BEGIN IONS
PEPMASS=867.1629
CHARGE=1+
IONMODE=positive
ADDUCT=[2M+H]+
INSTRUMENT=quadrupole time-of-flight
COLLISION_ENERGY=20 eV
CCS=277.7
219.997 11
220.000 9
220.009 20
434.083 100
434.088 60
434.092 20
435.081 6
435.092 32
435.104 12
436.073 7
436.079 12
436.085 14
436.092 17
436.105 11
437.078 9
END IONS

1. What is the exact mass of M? 433.0766
2. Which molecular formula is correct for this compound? C19H19N3O5S2
3. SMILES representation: Cc1ccc(S(=O)(=O)N(C)C)cc1NC(=O)c1ccc(NC(=O)c2ccco2)s1
